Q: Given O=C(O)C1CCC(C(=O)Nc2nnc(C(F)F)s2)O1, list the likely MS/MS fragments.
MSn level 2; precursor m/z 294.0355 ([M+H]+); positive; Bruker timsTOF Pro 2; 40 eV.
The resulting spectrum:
MAJOR, above 30% of base peak at m/z 152.009, 202.026, 87.045.
MODERATE, 5-30% at m/z 177.989, 132.003, 204.004, 69.034.
MINOR, below 5% at m/z 115.040, 125.017, 98.007, 134.983.
